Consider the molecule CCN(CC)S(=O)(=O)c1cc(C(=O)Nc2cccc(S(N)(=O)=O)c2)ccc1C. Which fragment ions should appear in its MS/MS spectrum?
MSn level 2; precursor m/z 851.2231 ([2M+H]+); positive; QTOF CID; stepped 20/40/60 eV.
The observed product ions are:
225.078 (3), 272.037 (5), 426.115 (100, C18H24N3O5S2+)
Ion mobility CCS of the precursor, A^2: 268.0
